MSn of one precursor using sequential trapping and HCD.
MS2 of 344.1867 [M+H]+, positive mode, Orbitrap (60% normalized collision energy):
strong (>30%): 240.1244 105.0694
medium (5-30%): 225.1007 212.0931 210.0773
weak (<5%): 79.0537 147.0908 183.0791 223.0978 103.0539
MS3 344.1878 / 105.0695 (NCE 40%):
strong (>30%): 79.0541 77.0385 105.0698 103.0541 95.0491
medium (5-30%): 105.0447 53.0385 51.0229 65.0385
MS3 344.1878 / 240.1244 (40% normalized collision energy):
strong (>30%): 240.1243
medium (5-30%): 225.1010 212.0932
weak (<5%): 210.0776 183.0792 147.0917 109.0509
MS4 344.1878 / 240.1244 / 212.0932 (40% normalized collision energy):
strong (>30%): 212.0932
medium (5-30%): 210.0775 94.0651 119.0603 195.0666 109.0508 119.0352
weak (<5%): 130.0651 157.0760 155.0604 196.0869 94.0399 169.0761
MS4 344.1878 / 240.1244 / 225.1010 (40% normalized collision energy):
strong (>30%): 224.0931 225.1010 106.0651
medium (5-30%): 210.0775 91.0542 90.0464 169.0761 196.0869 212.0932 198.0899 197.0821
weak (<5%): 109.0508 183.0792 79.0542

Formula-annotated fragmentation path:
C21H22N5+, minus C13H13N5 gives C8H9+
C21H22N5+, minus C8H8 gives C13H14N5+, minus C2H4 gives C11H10N5+
C21H22N5+, minus C8H8 gives C13H14N5+, minus CH3 gives C12H11N5+
FORMULA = C21H21N5
SMILES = c1cc(C)ccc1Cn1ncc2c(Nc3ccc(CC)cc3)ncnc21
NAME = N-(4-ethylphenyl)-1-(4-methylbenzyl)-1H-pyrazolo[3,4-d]pyrimidin-4-amine
